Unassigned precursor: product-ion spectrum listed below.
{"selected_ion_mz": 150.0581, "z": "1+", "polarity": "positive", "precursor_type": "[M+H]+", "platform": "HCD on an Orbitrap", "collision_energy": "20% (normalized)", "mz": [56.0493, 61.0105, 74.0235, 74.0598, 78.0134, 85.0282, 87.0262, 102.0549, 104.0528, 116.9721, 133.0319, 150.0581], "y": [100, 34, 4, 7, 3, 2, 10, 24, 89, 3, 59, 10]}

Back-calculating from [M+H]+, 150.0581 - 1.0073 yields a neutral mass of 149.0508 Da.
With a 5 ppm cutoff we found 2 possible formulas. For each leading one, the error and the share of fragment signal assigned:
C5H11NO2S -1.5 ppm, 99%
C3H5F2N5 -3.2 ppm, 47%
C3H5F2N5 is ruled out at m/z 104.0528, a fragment that C5H11NO2S explains as C4H10NS+.
The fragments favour C5H11NO2S (-1.5 ppm; RDBE 1).
Product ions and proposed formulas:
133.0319 C5H9O2S+, loss of ammonia (H3N)
104.0528 C4H10NS+, loss of formic acid (or H2O + CO) (CH2O2)
102.0549 C4H8NO2+, loss of methanethiol (CH4S)
87.0262 C4H7S+, loss of CH5NO2
74.0598 C3H8NO+, loss of C2H4OS
61.0105 C2H5S+, loss of C3H7NO2
56.0493 C3H6N+, loss of C2H6O2S
Observed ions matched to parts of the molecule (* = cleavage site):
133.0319 *C(CCSC)C(=O)O
104.0528 *C(N)CCSC
102.0549 *CCC(N)C(=O)O
87.0262 *C(*)CCSC
Top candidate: methionine, C5H11NO2S, SMILES S(C)CCC(N)C(=O)O
Which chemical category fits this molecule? Organic acids and derivatives > Carboxylic acids and derivatives > Amino acids, peptides, and analogues
